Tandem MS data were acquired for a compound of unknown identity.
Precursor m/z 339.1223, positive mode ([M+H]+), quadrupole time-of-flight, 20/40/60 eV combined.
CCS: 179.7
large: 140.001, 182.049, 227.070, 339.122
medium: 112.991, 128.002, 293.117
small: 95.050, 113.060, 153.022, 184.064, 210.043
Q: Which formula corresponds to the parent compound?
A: C15H19ClN4O3
Q: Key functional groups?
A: carboxylic acid; amide; aniline nitrogen; pyrrolidine; pyrimidine; aryl chloride
Q: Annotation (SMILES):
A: CC(NC(=O)c1nc(N2CCCC2)ncc1Cl)(C(=O)O)C1CC1
